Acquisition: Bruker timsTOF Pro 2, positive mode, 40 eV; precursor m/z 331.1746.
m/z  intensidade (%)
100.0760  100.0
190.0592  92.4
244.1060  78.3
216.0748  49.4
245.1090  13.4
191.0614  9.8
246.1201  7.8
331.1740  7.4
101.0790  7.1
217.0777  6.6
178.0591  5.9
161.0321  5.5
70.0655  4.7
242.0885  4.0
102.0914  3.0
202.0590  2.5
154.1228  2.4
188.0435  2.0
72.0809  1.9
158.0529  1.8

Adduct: [M+H]+
Formula: C15H21F3N4O
Precursor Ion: C15H22F3N4O+
Diagnostic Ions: 100.0760 = methylene-morpholinium; 70.0655 = pyrrolinium (proline/pyrrolidine immonium)
Groups: tertiary amine; morpholine; pyrrolidine; pyrimidine; trifluoromethyl
Name: 4-({1-[4-methyl-6-(trifluoromethyl)pyrimidin-2-yl]pyrrolidin-3-yl}methyl)morpholine
Smiles: C1CC(CN2CCOCC2)CN1c1nc(C)cc(C(F)(F)F)n1
